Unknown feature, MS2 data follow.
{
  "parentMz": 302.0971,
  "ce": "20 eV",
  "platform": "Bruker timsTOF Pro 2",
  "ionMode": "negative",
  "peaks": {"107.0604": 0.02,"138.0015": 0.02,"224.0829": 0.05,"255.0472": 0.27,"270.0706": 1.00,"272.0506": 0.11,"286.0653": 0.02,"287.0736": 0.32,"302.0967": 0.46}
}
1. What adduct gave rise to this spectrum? [M-H]-
2. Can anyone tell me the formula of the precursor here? C15H16N3O2S-
3. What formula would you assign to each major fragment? 287.0736 C14H13N3O2S-; 272.0506 C13H10N3O2S-; 270.0706 C14H12N3OS-
4. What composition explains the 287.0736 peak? C14H13N3O2S-
5. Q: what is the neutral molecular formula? C15H17N3O2S
6. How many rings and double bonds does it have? 9
7. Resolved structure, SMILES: COc1cc(SC)ccc1NC(=O)c1cc(C2CC2)[nH]n1
